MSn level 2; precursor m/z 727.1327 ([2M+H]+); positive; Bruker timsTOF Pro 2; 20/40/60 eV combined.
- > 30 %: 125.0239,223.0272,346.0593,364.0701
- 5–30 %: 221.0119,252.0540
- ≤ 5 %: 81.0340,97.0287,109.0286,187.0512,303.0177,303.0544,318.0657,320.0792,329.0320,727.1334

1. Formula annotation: C16H14ClN3O5
2. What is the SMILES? c1cc(Cl)c(N2CCNC2=O)cc1C(=O)NCc1ccc(C(=O)O)o1
